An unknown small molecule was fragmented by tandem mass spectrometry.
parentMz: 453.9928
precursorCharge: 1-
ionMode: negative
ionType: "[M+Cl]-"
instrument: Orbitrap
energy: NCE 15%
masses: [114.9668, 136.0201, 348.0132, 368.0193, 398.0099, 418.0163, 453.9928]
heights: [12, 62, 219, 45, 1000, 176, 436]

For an [M+Cl]- ion, the uncharged species has mass 453.9928 - 34.9694 = 419.0234 Da.
Of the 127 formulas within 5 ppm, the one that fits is C17H10F5NO4S (-4.0 ppm, RDBE 11).
Major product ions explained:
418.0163 C17H9F5NO4S-, loss of hydrogen chloride (ClH)
398.0099 C17H8F4NO4S-, loss of ClFH2
368.0193 C16H9F3NO4S-, loss of CHClF2
136.0201 C7H3FNO-, loss of C10H7ClF4O3S
Parts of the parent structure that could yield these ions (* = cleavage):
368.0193 *S(=O)(=O)c1ccc(Oc2cc(F)cc(C#N)c2)c2c1C(O)C(F)(F)C2
136.0201 *Oc1cc(F)cc(C#N)c1
The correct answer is (Rac)-PT2399, C17H10F5NO4S, SMILES N#Cc1cc(F)cc(Oc2ccc(S(=O)(=O)C(F)F)c3c2CC(F)(F)C3O)c1.
Configuration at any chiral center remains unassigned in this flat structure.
